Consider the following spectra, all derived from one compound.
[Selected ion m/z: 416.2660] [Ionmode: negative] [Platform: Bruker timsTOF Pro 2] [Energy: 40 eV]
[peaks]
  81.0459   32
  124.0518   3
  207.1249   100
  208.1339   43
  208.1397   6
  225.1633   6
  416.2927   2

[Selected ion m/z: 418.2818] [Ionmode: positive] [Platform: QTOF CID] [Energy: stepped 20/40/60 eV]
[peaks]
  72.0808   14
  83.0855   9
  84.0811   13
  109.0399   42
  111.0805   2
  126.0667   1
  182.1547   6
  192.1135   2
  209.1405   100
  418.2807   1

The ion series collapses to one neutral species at 417.2733 from 416.2660 as [M-H]-; 417.2745 from 418.2818 as [M+H]+.
Q: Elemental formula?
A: C22H35N5O3
Q: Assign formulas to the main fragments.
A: from the [M+H]+ precursor, 209.1405 C10H17N4O+; 109.0399 C5H5N2O+; 84.0811 C5H10N+; 83.0855 C6H11+; 72.0808 C4H10N+
Q: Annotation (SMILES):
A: CC(C)C(NC(=O)C1CCCCC1)C(=O)N1CCC(NC(=O)c2cnn(C)c2)CC1
